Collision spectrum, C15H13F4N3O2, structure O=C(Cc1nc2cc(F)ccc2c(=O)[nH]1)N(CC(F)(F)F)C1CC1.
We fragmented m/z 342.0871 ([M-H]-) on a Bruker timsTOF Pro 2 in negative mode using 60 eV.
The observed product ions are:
mz | rel. int.
:--- | :---
65.9992 | 100
98.0400 | 3
159.0346 | 3
160.0206 | 4
203.0258 | 58
